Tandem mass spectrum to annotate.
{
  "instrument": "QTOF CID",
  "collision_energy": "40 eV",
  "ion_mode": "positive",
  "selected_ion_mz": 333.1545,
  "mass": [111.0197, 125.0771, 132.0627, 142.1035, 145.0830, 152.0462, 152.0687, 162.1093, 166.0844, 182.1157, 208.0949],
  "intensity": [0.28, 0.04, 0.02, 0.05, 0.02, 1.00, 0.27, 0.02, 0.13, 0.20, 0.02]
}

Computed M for [M+H]+: 333.1545 - 1.0073 = 332.1472
49 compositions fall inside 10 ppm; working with C14H19F3N4O2 (+3.7 ppm; RDBE 6).
Fragment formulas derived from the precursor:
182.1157 C8H15F3N+, loss of C6H5N3O2
166.0844 C7H11F3N+, loss of C7H9N3O2
152.0687 C6H9F3N+, loss of C8H11N3O2
152.0462 C6H6N3O2+, loss of C8H14F3N
142.1035 C8H13FN+, loss of C6H7F2N3O2
Putative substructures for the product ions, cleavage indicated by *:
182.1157 *N1CCC(C(F)(F)F)C(C)(C)C1
152.0462 *C(=O)Nc1cc(OC)ncn1
What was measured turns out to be COc1cc(NC(=O)N2CCC(C(F)(F)F)C(C)(C)C2)ncn1, i.e. C14H19F3N4O2.
